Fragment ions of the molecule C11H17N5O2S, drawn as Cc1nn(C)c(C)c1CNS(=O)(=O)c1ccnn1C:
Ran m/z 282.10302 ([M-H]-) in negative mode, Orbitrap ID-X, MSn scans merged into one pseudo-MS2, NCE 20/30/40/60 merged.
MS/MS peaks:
54.03484:58
63.96238:28 = O2S-
77.96541:760 = NO2S-
81.03321:47
81.04581:24 = C4H5N2-
96.05670:34
160.01838:999 = C4H6N3O2S-
282.10254:105 = C11H16N5O2S-
